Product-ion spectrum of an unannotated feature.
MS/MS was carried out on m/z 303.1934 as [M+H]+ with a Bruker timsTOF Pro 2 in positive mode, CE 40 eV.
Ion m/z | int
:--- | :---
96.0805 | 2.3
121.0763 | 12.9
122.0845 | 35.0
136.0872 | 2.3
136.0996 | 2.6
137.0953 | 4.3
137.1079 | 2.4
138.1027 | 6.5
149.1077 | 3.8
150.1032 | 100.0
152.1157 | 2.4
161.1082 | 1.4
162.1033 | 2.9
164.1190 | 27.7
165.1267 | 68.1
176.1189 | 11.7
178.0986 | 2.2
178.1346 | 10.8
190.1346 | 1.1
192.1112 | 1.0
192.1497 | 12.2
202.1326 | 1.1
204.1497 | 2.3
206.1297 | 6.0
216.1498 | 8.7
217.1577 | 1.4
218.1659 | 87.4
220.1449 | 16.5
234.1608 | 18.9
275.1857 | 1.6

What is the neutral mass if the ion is [M+H]+? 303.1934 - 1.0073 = 302.1861 Da.
For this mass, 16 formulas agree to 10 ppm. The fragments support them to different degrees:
C12H23FN6O2 -1.7 ppm, 90%
C15H22N6O +2.0 ppm, 99%
C19H26O3 -6.9 ppm, 84%
Best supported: C15H22N6O, mass error +2.0 ppm, RDBE 8.
Working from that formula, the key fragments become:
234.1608 C13H20N3O+, loss of C2H3N3
220.1449 C12H18N3O+, loss of C3H5N3
218.1659 C13H20N3+, loss of C2H3N3O
164.1190 C9H14N3+, loss of C6H9N3O
150.1032 C8H12N3+, loss of C7H11N3O
122.0845 C7H10N2+, loss of C8H13N4O
121.0763 C7H9N2+, loss of C8H14N4O
Annotation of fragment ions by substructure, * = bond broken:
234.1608 *CC1(O)CCCN(c2cc(C)nc(CC)n2)C1
220.1449 *C1(O)CCCN(c2cc(C)nc(CC)n2)C1
218.1659 *CC1(*)CCCN(c2cc(C)nc(CC)n2)C1
122.0845 *c1cc(C)nc(CC)n1
This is 1-(2-ethyl-6-methylpyrimidin-4-yl)-3-[(1H-1,2,3-triazol-1-yl)methyl]piperidin-3-ol (C15H22N6O): c1(CC)nc(C)cc(N2CCCC(O)(Cn3ccnn3)C2)n1
